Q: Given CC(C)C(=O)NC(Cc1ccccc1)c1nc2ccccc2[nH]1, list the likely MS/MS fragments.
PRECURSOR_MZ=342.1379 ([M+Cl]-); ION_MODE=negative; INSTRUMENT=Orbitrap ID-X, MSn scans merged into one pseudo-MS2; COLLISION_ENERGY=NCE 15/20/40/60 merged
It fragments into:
[41.998 8 "CNO-"; 86.061 25 "C4H8NO-"; 117.046 22 "C7H5N2-"; 141.046 3 "C9H5N2-"; 144.057 32 "C8H6N3-"; 214.098 2 "C12H12N3O-"; 215.106 3 "C12H13N3O-"; 217.077 11 "C15H9N2-"; 219.092 92 "C15H11N2-"; 236.119 5 "C15H14N3-"; 306.161 100 "C19H20N3O-"]
